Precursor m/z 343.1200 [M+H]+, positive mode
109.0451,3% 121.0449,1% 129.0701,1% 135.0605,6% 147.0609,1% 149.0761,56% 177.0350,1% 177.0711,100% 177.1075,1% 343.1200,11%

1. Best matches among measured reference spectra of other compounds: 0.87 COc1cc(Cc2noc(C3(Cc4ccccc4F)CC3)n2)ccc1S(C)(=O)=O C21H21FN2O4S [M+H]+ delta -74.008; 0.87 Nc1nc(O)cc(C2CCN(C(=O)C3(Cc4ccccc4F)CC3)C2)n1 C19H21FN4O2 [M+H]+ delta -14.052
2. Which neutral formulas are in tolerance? C17H15FN4O3 (-0.3 ppm), C16H23Cl2F3 (-0.5 ppm), C18H19N2O3P (-1.8 ppm), C11H16FN8O2P (+2.7 ppm), C12H18N6O4S (+5.0 ppm); 41 CHNOPSFCl formulas within 5 ppm
3. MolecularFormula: C17H15FN4O3
4. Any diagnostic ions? 109.0451 = fluorobenzyl
5. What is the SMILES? Cn1cc(-c2noc(C3(Cc4ccc(F)cc4)CC3)n2)c(=O)[nH]c1=O
6. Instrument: Orbitrap ID-X
7. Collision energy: NCE 20
